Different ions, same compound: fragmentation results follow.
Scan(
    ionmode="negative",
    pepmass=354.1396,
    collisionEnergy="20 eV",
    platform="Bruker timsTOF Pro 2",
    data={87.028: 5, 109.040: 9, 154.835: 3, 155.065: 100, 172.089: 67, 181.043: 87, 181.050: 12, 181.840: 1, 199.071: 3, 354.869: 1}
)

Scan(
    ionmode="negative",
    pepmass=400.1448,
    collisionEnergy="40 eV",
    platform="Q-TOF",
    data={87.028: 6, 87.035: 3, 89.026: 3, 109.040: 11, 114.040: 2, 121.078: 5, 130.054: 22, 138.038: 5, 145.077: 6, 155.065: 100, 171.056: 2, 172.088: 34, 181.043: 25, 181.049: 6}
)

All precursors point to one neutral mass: 355.1469 from 354.1396 as [M-H]-, 355.1466 from 400.1448 as [M+HCOO]-.
Determine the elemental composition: C18H21N5OS. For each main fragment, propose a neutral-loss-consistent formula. from the [M-H]- precursor, 181.050 C10H5N4-, 181.043 C8H9N2OS-, 172.089 C10H10N3-, 155.065 C7H11N2S-, 109.040 C5H5N2O-. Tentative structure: Cc1c(NC(=O)NC(C)c2csc(CC)n2)cnn1-c1ccccc1.
